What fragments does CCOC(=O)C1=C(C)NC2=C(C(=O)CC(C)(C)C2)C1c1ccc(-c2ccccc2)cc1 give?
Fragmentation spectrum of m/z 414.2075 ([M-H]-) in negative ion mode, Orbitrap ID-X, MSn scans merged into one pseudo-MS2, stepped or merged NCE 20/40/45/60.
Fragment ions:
above 30% of base peak | 260.1282; 414.2056
5-30% | 172.0766; 186.0921; 187.1000; 188.1077
below 5% | 170.0974; 171.0687; 216.0661; 242.1180; 244.0972; 368.1639
